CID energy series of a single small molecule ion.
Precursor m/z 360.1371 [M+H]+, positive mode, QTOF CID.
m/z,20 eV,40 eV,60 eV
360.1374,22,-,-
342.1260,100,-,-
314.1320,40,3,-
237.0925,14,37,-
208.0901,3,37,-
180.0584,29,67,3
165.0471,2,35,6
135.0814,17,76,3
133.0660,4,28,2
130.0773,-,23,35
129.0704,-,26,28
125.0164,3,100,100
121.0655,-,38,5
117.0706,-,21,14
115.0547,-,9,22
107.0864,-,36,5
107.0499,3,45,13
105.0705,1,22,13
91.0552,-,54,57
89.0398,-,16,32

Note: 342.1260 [C20H21ClNO2+] is the top peak at low CE, replaced by 125.0164 [C7H6Cl+] once the energy is high.
What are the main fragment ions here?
342.1260 C20H21ClNO2+; 314.1320 C19H21ClNO+; 208.0901 C12H15ClN+; 180.0584 C10H11ClN+; 165.0471 C10H10Cl+; 135.0814 C9H11O+; 133.0660 C9H9O+; 130.0773 C10H10+
Predicted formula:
C20H22ClNO3
What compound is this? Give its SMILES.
CC(Oc1cccc(CO)c1)C(=O)N1CC(Cc2ccccc2Cl)C1
